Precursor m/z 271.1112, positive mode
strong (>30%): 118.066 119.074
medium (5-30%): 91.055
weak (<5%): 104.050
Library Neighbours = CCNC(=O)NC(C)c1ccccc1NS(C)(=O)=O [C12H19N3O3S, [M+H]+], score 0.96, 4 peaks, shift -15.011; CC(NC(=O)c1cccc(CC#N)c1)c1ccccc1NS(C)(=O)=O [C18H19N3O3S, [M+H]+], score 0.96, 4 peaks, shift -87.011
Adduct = [M+H]+
Candidate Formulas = C12H18N2O3S (+0.4 ppm), C13H11FN6 (+3.7 ppm), C11H21Cl2FN2 (-9.8 ppm); 30 CHNOPSFCl formulas within 10 ppm
Formula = C12H18N2O3S
Fragments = 119.074 C8H9N+; 118.066 C8H8N+; 91.055 C7H7+
Diagnostic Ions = 91.055 = benzyl/tropylium
Smiles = c1(C(C)NC(=O)CC)ccccc1NS(C)(=O)=O
Instrument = Bruker timsTOF Pro 2
Collision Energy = 40 eV
Ccs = 157.7
